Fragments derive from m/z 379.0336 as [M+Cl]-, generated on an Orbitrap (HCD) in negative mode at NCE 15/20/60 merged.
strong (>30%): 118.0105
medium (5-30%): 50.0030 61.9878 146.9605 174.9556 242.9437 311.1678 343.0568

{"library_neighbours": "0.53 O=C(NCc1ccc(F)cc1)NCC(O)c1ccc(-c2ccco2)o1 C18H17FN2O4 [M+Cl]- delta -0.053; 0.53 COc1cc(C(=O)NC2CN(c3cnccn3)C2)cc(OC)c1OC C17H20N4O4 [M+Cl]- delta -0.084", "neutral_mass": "344.0642", "formula": "C14H14F2N2O4S", "fragments": "343.0568 C14H13F2N2O4S-; 118.0105 C4H2F2NO-; 50.0030 C3N-", "groups": "sulfonamide, benzene ring", "smiles": "C(NS(=O)(=O)c1ccc2c(c1)CCCO2)c1cc(C(F)F)on1"}
